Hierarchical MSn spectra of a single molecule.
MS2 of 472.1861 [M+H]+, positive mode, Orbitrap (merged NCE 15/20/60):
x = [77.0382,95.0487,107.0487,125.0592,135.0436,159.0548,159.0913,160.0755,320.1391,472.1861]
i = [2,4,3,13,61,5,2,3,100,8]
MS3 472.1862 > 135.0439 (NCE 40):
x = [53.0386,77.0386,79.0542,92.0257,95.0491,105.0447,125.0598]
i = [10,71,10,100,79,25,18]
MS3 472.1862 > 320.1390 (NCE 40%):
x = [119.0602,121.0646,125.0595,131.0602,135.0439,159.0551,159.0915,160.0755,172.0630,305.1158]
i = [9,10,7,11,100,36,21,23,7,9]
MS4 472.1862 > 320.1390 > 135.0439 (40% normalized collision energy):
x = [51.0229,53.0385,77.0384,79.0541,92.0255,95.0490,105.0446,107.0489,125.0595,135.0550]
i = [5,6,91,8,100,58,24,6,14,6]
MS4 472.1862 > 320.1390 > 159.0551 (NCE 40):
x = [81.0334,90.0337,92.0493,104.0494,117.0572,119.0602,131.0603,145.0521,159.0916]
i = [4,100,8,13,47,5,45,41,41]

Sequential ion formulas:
C27H26N3O5+ -(C19H19N3O3)-> C8H7O2+
C27H26N3O5+ -(C8H8O3)-> C19H18N3O2+ -(C11H11N3)-> C8H7O2+
{"formula": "C27H25N3O5", "smiles": "COc1cccc(C(=O)N(C(=O)c2cccc(OC)c2)c2c(C)n(C)n(-c3ccccc3)c2=O)c1"}
